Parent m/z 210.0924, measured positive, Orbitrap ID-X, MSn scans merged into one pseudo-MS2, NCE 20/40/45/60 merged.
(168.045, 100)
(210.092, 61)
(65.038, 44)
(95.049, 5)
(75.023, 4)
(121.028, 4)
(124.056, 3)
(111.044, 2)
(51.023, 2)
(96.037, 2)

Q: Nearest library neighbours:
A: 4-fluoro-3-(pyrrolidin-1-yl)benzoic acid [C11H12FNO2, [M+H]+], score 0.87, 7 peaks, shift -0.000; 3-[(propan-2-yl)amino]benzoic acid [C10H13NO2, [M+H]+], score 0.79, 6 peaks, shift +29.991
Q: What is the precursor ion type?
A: [M+H]+
Q: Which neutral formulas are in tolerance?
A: C11H12FNO2 (-0.4 ppm), C6H13ClFN5 (+3.7 ppm)
Q: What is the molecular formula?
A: C11H12FNO2
Q: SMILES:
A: c1(F)cc(C(=O)O)ccc1N1CCCC1
Q: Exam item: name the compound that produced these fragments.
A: 3-fluoro-4-pyrrolidinobenzoic acid
